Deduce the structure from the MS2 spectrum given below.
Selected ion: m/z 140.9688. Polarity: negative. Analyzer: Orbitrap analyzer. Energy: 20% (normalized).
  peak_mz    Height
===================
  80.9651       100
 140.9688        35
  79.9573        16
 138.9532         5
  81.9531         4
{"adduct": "[M-H]-", "neutral_mass": "141.9758", "precursor_ion": "C2H5O3S2-", "fragments": "80.9651 HO3S-, 79.9573 O3S-", "diagnostic_ions": "79.9573 = SO3 radical anion", "formula": "C2H6O3S2", "rdbe": "0", "class": "Organic sulfonic acids and derivatives / Organosulfonic acids and derivatives", "groups": "sulfonic acid", "name": "2-Mercaptoethanesulfonic acid", "smiles": "O=S(=O)(O)CCS"}
